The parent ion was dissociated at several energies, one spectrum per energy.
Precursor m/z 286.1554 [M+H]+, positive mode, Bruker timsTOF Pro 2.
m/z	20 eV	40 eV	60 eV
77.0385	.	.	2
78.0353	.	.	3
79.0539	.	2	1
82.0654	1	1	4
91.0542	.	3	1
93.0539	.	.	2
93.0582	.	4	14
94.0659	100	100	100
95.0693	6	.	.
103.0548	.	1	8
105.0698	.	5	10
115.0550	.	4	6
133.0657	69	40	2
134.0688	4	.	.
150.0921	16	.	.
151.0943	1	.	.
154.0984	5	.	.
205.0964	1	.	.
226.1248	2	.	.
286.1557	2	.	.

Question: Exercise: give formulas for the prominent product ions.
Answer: 150.0921 C9H12NO+; 133.0657 C9H9O+; 105.0698 C8H9+; 94.0659 C6H8N+; 93.0582 C6H7N+
Question: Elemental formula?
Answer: C16H19N3O2
Question: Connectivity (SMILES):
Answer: Cn1cccc1CNC(=O)NC1c2ccccc2CC1O
Question: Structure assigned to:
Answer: 1-[(1R,2S)-2-hydroxy-2,3-dihydro-1H-inden-1-yl]-3-[(1-methyl-1H-pyrrol-2-yl)methyl]urea
